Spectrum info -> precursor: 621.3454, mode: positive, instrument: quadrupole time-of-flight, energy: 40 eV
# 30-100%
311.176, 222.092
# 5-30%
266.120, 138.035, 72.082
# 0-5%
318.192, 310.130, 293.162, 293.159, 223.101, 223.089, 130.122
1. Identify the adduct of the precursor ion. [2M+H]+
2. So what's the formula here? C16H23FN2O3
3. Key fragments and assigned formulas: 222.092 C12H13FNO2+; 138.035 C7H5FNO+; 72.082 C4H10N+
4. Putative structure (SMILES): CCN(CCO)C(=O)c1ccc(NC(=O)CC(C)C)c(F)c1
5. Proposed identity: N-ethyl-3-fluoro-N-(2-hydroxyethyl)-4-(3-methylbutanamido)benzamide
